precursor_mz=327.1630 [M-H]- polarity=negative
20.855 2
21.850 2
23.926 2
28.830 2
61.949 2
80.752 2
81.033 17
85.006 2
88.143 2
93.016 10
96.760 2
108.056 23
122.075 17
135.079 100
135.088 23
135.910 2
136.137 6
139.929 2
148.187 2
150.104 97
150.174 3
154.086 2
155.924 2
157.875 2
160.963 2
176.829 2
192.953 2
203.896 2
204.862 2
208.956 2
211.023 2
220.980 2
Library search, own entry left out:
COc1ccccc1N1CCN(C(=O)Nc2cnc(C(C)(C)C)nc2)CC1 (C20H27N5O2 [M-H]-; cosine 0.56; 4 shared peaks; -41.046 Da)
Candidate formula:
C15H22F2N4O2
Determine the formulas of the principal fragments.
150.104 C8H12N3-, 108.056 C5H6N3-, 93.016 C3H3F2O-, 81.033 C5H5O-
Anyone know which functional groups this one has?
amide, alcohol, piperidine
Canonical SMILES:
C1CCC1(O)C(F)(F)C(=O)N1CCC(c2n[nH]c(CC)n2)CC1
MS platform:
Bruker timsTOF Pro 2
Energy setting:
60 eV
Collision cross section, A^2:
195.8
